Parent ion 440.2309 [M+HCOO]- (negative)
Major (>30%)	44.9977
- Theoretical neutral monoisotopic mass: 395.2321
- From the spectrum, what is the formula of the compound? C22H29N5O2
- In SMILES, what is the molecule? CN(C)CCN1CC(C(=O)N2CCN(c3ccnc4ccccc34)CC2)CC1=O
- MS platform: Orbitrap ID-X
- CE: 20% (normalized)
